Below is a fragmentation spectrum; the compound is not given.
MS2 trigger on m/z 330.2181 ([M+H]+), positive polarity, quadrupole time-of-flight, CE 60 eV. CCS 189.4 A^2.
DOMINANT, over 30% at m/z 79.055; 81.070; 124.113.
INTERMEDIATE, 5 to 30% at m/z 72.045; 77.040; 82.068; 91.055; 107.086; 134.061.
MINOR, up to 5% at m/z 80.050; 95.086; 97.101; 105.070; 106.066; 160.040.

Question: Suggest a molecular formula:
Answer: C19H27N3O2
Question: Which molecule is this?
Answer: N-[4-(dimethylcarbamoyl)-3-methylphenyl]-octahydro-1H-indole-2-carboxamide
Question: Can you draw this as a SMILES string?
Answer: Cc1cc(NC(=O)C2CC3CCCCC3N2)ccc1C(=O)N(C)C
